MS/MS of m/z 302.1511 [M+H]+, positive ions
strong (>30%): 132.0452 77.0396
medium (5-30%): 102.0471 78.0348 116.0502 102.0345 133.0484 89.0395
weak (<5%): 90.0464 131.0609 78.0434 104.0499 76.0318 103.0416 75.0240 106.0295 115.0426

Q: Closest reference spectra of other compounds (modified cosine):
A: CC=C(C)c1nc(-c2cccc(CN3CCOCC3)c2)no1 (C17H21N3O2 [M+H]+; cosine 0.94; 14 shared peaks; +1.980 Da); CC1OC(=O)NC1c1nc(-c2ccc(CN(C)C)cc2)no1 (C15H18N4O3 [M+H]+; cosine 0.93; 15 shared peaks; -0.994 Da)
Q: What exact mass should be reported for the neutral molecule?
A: 301.1426
Q: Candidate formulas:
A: C10H21F2N3O5 (-3.7 ppm), C16H19N3O3 (+3.9 ppm), C13H20F5NO (-8.9 ppm); 30 CHNOPSFCl formulas within 10 ppm
Q: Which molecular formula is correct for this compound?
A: C16H19N3O3
Q: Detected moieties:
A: ester, methoxy, tertiary amine, benzene ring
Q: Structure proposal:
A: COC(=O)C1CC1c1nc(-c2ccc(CN(C)C)cc2)no1
Q: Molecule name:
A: methyl 2-(3-{4-[(dimethylamino)methyl]phenyl}-1,2,4-oxadiazol-5-yl)cyclopropane-1-carboxylate
Q: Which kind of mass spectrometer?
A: Bruker timsTOF Pro 2
Q: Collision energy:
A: 60 eV
